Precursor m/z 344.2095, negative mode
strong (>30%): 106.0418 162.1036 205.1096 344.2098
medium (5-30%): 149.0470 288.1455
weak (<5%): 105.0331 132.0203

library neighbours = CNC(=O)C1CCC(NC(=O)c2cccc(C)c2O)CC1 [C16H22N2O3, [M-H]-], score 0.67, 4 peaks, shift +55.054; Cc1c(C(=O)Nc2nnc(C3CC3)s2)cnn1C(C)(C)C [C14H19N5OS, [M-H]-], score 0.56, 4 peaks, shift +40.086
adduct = [M-H]-
formula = C18H27N5O2
groups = amide, nitrile, urea, piperidine
smiles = CC(C)(C)n1cc(C#N)cc1NC(=O)NCCC(=O)N1CCCCC1
name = 3-(1-tert-butyl-4-cyano-1H-pyrrol-2-yl)-1-[3-oxo-3-(piperidin-1-yl)propyl]urea
instrument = Bruker timsTOF Pro 2
collision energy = stepped 20/40/60 eV
ccs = 189.1
